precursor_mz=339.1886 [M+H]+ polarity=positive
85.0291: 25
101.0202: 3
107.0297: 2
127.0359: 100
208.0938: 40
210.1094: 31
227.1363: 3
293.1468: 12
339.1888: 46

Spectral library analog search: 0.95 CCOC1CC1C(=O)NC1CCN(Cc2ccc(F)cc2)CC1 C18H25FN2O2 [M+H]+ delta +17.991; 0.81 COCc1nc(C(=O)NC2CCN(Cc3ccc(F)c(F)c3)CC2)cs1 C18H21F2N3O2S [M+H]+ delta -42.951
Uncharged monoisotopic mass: 338.1806
Which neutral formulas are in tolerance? C18H24F2N2O2 (+2.2 ppm), C13H22F4N6 (-8.5 ppm), C16H32FO2PS (-9.3 ppm); 34 CHNOPSFCl formulas within 10 ppm
From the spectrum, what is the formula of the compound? C18H24F2N2O2
Functional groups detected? amide; tertiary amine; benzene ring; piperidine; aryl fluoride
Identify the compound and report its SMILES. CCOC1CC1C(=O)NC1CCN(Cc2ccc(F)c(F)c2)CC1
Name: N-{1-[(3,4-difluorophenyl)methyl]piperidin-4-yl}-2-ethoxycyclopropane-1-carboxamide
Instrument: Bruker timsTOF Pro 2
Energy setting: stepped 20/40/60 eV
CCS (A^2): 182.6
